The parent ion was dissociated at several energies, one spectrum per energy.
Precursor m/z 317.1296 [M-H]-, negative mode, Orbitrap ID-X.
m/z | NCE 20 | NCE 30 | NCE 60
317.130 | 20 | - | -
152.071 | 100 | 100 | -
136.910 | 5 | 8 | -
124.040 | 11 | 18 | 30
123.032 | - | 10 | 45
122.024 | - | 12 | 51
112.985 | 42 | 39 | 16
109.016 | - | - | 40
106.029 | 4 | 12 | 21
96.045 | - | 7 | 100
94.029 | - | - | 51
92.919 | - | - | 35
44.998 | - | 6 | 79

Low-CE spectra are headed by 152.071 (C8H10NO2-); high-CE spectra are headed by 96.045 (C5H6NO-).
Question: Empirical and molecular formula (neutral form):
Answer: C17H19FN2O3
Question: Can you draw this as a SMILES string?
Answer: CCOc1cn(C)c(C(=O)NCCc2ccc(F)cc2)cc1=O
